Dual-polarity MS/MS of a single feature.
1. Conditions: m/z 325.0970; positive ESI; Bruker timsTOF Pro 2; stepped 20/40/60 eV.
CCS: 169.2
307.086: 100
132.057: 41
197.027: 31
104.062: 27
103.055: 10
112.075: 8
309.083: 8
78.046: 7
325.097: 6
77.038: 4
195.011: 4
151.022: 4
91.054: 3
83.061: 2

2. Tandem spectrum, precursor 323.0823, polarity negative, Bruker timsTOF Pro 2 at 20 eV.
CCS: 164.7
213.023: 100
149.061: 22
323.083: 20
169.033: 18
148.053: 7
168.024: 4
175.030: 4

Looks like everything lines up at 324.0897 from 325.0970 as [M+H]+, 324.0896 from 323.0823 as [M-H]- neutral.
{"formula": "C13H16N4O4S", "fragments": "from the [M-H]- precursor, 213.023 C9H9O4S-; 169.033 C8H9O2S-; 149.061 C9H9O2-", "smiles": "Cc1cc(C)c(S(=O)(=O)Nc2nnn(C)c2C)cc1C(=O)O"}
